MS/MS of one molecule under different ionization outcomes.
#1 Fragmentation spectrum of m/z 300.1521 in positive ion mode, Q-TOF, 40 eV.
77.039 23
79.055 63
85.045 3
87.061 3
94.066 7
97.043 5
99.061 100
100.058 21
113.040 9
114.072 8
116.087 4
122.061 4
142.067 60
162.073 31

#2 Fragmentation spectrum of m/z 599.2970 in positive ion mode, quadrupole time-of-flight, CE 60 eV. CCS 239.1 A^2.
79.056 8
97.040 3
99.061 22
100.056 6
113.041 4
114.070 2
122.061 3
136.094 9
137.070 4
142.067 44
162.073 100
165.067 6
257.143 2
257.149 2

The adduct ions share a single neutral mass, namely 299.1448 from 300.1521 as [M+H]+; 299.1449 from 599.2970 as [2M+H]+.
Formula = C14H19F2N3O2
Fragments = from the [2M+H]+ precursor, 162.073 C7H10F2NO+, 142.067 C7H9FNO+, 136.094 C6H12F2N+, 100.056 C5H7FN+, 99.061 C6H8F+
Smiles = Cc1noc(C2CC2)c1NC(=O)N1CCCC(F)(F)CC1
